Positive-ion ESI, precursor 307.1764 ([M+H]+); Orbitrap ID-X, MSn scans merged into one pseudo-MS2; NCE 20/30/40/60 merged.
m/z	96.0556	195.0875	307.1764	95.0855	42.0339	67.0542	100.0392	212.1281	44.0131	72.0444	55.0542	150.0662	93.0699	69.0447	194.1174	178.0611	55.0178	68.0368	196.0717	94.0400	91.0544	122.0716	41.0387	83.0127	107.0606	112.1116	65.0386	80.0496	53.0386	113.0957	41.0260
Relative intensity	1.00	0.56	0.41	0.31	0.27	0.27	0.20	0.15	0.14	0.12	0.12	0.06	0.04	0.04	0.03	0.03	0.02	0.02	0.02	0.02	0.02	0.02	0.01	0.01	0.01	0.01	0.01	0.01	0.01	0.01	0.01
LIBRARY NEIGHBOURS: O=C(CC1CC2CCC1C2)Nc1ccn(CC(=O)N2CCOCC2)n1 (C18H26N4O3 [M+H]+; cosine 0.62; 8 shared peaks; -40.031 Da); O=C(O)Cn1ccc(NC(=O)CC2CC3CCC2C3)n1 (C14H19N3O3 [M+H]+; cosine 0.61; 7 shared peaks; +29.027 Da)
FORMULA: C15H22N4O3
FRAGMENTS: 212.1281 C11H18NO3+; 195.0875 C8H11N4O2+; 100.0392 C4H6NO2+; 96.0556 C4H6N3+; 95.0855 C7H11+; 67.0542 C5H7+; 44.0131 CH2NO+; 42.0339 C2H4N+
SMILES: O=C(NC1CCC(CO)CC1)C1CC(=O)N(c2cn[nH]c2)C1
